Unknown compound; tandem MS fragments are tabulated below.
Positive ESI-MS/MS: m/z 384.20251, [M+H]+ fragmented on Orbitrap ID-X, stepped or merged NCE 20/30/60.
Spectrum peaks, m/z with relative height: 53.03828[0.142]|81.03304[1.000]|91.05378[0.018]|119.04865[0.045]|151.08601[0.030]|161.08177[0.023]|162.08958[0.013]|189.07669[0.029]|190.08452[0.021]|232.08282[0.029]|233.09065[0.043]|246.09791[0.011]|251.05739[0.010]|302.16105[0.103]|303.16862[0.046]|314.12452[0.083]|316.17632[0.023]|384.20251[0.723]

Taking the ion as [M+H]+, the neutral mass is 384.20251 - 1.0073 = 383.1952 Da.
My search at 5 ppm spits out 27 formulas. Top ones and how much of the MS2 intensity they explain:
C20H33NO2S2 -0.1 ppm, 95%
C16H29F3N3O2P +0.7 ppm, 95%
C15H26ClN9O +0.9 ppm, 100%
C20H25N5O3 -1.3 ppm, 100%
C14H26N9O2P +1.4 ppm, 100%
Equal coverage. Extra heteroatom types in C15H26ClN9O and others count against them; C20H25N5O3 stands (-1.3 ppm, RDBE 11).
Proposed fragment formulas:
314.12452 C15H16N5O3+, loss of C5H10
302.16105 C15H20N5O2+, loss of C5H6O
81.03304 C5H5O+, loss of C15H21N5O2
53.03828 C4H5+, loss of C16H21N5O3
Structural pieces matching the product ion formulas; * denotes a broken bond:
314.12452 *n1c(=O)c2c(nc3n(Cc4ccco4)c(C)c(C)n23)n(C)c1=O
302.16105 *n1c(C)c(C)n2c3c(=O)n(CCC(C)C)c(=O)n(C)c3nc12
81.03304 *Cc1ccco1
Taken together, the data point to Cc1c(C)n2c3c(=O)n(CCC(C)C)c(=O)n(C)c3nc2n1Cc1ccco1 (C20H25N5O3).
